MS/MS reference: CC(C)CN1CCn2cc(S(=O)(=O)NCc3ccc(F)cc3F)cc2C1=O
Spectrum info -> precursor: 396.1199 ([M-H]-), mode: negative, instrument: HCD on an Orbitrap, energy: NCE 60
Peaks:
<peaks>
[64.9697, 5] = HO2S-
[66.0343, 9] = C4H4N-
[93.0140, 48] = C6H2F-
[113.0202, 62] = C6H3F2-
[157.0071, 9] = C5H5N2O2S-
[190.1103, 17] = C11H14N2O-
[191.1181, 100] = C11H15N2O-
[255.0799, 6] = C11H15N2O3S-
</peaks>
